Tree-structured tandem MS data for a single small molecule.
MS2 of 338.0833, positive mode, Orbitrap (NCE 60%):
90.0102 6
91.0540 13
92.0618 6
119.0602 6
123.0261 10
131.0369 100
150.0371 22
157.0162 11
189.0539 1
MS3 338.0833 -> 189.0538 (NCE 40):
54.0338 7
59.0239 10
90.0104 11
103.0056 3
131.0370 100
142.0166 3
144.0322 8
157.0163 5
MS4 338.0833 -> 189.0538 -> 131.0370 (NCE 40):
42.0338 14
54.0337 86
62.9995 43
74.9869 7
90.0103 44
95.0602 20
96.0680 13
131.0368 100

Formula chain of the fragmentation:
C14H17ClN5OS+ -(C8H7NS)-> C6H10ClN4O+ -(CH2N2O)-> C5H8ClN2+
Q: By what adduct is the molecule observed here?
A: [M+H]+
Q: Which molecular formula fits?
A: C14H16ClN5OS
Q: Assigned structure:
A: Cc1ccc(NC(=S)NNC(=O)c2c(Cl)c(C)nn2C)cc1
